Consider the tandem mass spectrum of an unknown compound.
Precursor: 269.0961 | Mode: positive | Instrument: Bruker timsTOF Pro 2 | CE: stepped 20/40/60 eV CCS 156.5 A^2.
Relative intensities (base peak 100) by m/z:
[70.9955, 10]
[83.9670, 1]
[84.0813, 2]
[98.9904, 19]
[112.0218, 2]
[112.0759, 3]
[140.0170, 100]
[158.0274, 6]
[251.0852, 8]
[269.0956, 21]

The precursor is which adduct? [M+H]+. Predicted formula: C12H16N2O3S. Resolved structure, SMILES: c1(C(=O)N2CCCC(C(=O)O)C2)nc(C)sc1C. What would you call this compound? 1-(2,5-dimethyl-1,3-thiazole-4-carbonyl)piperidine-3-carboxylic acid.
